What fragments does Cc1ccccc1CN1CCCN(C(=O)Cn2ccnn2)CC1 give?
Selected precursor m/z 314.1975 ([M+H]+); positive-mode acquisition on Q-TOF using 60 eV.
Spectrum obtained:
**>30%** 105.0702 77.0392
**5-30%** 103.0546 79.0548
Ion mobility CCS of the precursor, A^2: 170.1
